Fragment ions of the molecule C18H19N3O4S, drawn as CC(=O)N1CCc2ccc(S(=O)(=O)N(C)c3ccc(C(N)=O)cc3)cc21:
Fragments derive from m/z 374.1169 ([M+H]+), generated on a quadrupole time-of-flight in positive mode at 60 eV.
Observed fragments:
Tall [> 30 %]	105.0575 [C7H7N+]; 118.0654 [C8H8N+]; 132.0448 [C8H6NO+]
Medium [5–30 %]	77.0384 [C6H5+]; 78.0338; 91.0540 [C7H7+]; 104.0497 [C7H6N+]; 117.0577 [C8H7N+]; 134.0593 [C8H8NO+]; 160.0765 [C10H10NO+]; 166.0326 [C8H8NOS+]
Short [≤ 5 %]	76.0306 [C6H4+]; 208.1011
